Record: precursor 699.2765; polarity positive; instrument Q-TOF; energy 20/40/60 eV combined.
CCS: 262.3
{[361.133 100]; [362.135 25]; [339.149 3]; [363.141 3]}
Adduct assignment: [2M+Na]+. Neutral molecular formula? C20H19FN2O2.
